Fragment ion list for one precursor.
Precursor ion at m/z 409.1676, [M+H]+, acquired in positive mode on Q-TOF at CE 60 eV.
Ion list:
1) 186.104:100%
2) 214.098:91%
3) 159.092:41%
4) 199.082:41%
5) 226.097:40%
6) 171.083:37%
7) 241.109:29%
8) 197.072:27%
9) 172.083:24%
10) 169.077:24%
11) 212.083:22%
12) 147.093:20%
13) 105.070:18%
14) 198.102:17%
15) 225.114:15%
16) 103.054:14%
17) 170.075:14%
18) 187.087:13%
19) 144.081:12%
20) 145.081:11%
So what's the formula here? C22H21FN4O3. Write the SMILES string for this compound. c1(C)cc(C)cc(-n2ncc3c(=O)n(CC(O)COc4ccccc4F)cnc32)c1.
